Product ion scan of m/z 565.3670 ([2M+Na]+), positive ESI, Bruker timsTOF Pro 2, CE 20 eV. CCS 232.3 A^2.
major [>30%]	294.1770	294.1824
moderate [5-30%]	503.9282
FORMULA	C13H25N3O3
